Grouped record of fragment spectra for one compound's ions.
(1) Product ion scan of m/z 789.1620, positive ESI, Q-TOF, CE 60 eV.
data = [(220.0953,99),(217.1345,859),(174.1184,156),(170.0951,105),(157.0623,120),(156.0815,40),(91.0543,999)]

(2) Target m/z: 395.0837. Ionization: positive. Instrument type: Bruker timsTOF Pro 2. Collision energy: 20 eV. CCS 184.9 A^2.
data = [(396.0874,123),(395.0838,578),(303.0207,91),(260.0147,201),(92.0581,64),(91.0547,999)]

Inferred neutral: 394.0774 from 789.1620 as [2M+H]+; 394.0764 from 395.0837 as [M+H]+
Formula: C18H19ClN2O4S
Fragments: from the [M+H]+ precursor, 303.0207 C11H12ClN2O4S+, 260.0147 C10H11ClNO3S+, 91.0547 C7H7+
Smiles: O=C(NCc1ccccc1)C1CN(S(=O)(=O)c2ccccc2Cl)CCO1
